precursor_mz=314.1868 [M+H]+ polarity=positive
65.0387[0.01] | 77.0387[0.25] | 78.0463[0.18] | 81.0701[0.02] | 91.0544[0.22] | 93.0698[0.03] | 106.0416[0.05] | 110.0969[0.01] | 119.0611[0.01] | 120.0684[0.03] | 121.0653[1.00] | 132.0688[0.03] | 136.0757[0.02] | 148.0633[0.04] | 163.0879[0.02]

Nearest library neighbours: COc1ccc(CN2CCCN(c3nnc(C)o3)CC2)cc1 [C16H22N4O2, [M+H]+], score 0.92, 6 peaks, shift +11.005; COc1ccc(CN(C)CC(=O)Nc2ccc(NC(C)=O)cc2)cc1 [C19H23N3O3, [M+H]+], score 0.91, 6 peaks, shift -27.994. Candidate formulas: C18H23N3O2 (+1.6 ppm), C8H21F2N9O2 (+2.9 ppm), C16H28NO3P (-3.7 ppm), C11H28FN5S2 (+8.0 ppm); 26 CHNOPSFCl formulas within 10 ppm. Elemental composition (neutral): C18H23N3O2. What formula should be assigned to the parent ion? C18H24N3O2+. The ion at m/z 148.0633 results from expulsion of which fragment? C10H16NO. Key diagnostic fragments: 121.0653 = methoxybenzyl, 91.0544 = benzyl/tropylium, 77.0387 = phenyl. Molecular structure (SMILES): COc1ccc(Cc2noc(CC3CC4CCC(C3)N4)n2)cc1. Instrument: Bruker timsTOF Pro 2. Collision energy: 60 eV. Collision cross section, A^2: 166.3.
